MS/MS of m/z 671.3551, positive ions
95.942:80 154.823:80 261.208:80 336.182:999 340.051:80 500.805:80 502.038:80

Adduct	[2M+H]+
Neutral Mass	335.1746
Formula	C19H21N5O
Precursor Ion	C38H43N10O2+
Fragments	336.182 C19H22N5O+
Instrument	Bruker timsTOF Pro 2
Collision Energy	40 eV
Ccs	233.3
